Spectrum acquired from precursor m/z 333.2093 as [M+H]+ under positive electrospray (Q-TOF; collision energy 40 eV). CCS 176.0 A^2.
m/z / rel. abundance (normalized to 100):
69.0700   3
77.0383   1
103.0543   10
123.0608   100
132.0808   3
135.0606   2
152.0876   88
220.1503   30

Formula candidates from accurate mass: C17H32O4S (-0.3 ppm), C18H25FN4O (+2.4 ppm), C13H25F5N4 (+6.3 ppm); 22 CHNOPSFCl formulas within 10 ppm
Molecular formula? C18H25FN4O
Canonical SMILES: CN(C)c1noc(CN(CCc2cccc(F)c2)C2CCCC2)n1
Name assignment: 5-({cyclopentyl[2-(3-fluorophenyl)ethyl]amino}methyl)-N,N-dimethyl-1,2,4-oxadiazol-3-amine
